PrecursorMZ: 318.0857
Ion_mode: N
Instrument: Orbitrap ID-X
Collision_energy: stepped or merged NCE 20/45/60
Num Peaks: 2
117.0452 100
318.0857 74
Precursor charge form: [M-H]-. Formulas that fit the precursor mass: C16H12F3N3O (-0.8 ppm), C10H22FNO5S2 (+2.0 ppm), C11H21ClF2NO3P (+4.4 ppm); 31 CHNOPSFCl formulas within 5 ppm. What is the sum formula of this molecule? C16H12F3N3O. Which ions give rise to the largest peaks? 117.0452 C7H5N2-. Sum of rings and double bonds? 11. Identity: N-{[3-(TRIFLUOROMETHYL)PHENYL]METHYL}-1H-PYRROLO[2,3-B]PYRIDINE-3-CARBOXAMIDE. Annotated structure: C(NC(=O)c1c[nH]c2ncccc12)c1cccc(C(F)(F)F)c1.
